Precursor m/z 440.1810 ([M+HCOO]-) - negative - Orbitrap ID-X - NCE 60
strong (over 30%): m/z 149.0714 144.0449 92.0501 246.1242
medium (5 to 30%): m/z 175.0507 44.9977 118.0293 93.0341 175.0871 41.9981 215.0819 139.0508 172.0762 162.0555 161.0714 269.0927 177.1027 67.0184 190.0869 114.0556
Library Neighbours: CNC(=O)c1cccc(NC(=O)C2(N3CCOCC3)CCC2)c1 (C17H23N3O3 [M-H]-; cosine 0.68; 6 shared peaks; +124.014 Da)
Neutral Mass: 395.1845
Formula: C22H25N3O4
Diagnostic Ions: 41.9981 = cyanate
Rdbe: 12
Smiles: CCOc1ccccc1C(=O)N1CCCC1C(=O)Nc1cccc(C(=O)NC)c1
